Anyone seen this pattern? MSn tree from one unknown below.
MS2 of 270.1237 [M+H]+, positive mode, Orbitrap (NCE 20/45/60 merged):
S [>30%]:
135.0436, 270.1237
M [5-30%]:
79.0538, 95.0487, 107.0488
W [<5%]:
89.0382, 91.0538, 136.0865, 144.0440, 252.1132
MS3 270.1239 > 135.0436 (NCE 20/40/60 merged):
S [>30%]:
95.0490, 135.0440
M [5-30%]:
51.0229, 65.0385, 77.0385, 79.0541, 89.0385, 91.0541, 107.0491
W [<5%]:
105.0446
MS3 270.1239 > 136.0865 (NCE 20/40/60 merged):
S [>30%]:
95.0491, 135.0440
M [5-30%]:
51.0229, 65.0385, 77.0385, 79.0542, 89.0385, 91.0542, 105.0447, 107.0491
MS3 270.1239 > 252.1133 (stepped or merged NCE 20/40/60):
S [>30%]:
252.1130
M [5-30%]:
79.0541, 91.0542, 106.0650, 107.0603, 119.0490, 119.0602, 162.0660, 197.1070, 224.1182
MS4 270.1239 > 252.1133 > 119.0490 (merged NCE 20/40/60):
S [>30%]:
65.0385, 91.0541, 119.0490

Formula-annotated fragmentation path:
C15H16N3O2+ -(C7H9N3)-> C8H7O2+
C15H16N3O2+ -(C8H6O2)-> C7H10N3+
C15H16N3O2+ -(H2O)-> C15H14N3O+ -(C7H7N3)-> C8H7O+
1. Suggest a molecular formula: C15H15N3O2
2. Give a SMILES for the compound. c1c(CNc2ncnc3c2CCC3)cccc1C(=O)O
